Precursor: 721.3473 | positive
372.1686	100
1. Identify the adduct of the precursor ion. [2M+Na]+
2. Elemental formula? C21H23N3O2
3. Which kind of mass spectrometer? Bruker timsTOF Pro 2
4. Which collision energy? 20 eV
5. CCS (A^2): 262.5
